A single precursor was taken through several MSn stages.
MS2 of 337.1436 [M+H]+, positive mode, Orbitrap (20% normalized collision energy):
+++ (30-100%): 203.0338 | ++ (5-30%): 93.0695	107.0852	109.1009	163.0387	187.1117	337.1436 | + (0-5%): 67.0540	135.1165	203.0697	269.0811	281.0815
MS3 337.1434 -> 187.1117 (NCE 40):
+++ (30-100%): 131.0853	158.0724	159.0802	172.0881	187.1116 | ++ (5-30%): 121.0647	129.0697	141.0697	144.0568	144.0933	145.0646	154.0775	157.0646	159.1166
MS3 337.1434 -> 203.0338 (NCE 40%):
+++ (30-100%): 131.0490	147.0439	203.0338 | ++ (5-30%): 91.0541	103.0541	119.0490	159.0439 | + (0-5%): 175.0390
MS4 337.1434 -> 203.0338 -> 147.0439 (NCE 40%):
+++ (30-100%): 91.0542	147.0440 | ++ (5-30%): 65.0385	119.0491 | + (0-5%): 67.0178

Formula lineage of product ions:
C21H21O4+ -(C10H14)-> C11H7O4+ -(C2O2)-> C9H7O2+
What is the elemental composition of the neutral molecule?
C21H20O4
Which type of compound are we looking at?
Phenylpropanoids and polyketides > Coumarins and derivatives
Library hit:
Anhydronotoptol
Annotation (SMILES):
C=C(C)C=CCC(C)=CCOc1c2ccoc2cc2oc(=O)ccc12
